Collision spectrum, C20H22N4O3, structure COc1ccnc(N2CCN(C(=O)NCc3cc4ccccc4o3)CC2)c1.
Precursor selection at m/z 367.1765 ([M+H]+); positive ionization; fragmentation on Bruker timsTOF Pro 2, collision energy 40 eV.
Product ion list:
125.0717	8
131.0497	96
149.0715	4
151.0873	100
177.1032	15
178.0996	8
194.1296	35
220.1088	33
